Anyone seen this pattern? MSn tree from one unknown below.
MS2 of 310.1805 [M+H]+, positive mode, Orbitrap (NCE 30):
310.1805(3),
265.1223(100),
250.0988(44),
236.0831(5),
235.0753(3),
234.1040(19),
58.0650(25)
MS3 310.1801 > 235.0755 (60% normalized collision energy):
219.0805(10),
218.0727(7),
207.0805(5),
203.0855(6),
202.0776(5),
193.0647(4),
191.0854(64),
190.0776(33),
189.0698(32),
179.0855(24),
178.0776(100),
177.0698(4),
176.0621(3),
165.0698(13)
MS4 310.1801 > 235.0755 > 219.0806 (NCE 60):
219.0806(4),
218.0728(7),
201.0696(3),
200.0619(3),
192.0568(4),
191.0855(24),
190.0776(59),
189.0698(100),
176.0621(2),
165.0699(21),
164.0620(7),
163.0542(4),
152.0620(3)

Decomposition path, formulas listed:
C20H24NO2+ -(C4H13N)-> C16H11O2+ -(O)-> C16H11O+
Question: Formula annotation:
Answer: C20H23NO2
Question: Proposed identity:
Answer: Atherosperminine
Question: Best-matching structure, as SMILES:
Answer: N(C)(C)CCc1cc(OC)c(OC)c2c1ccc1ccccc12
